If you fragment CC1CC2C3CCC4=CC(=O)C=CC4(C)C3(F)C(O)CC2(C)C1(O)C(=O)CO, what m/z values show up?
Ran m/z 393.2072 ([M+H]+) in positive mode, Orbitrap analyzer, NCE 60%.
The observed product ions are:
| 91.0539 | 0.40 | C7H7+
| 105.0696 | 0.36 | C8H9+
| 119.0852 | 0.45 | C9H11+
| 121.0645 | 0.62 | C8H9O+
| 143.0852 | 0.29 | C11H11+
| 147.0801 | 1.00 | C10H11O+
| 159.0801 | 0.38 | C11H11O+
| 171.0802 | 0.47 | C12H11O+
